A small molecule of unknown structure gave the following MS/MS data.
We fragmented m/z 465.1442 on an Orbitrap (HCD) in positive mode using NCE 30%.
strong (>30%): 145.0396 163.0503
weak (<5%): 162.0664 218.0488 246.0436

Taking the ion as [M+H]+, the neutral mass is 465.1442 - 1.0073 = 464.1369 Da.
Accurate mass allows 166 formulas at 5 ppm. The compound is C23H21ClN6O3 (+1.2 ppm, 16 rings plus double bonds).
The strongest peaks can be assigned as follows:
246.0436 C12H9ClN3O+, loss of C11H13N3O2
163.0503 C8H7N2O2+, loss of C15H15ClN4O
145.0396 C8H5N2O+, loss of C15H17ClN4O2
Annotation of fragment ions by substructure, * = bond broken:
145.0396 *C(=O)c1ncn2ccccc12
We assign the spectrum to THPP-1, formula C23H21ClN6O3, SMILES COCCOc1nc(-c2ccc(Cl)nc2)nc2c1CN(C(=O)c1ncn3ccccc13)CC2.
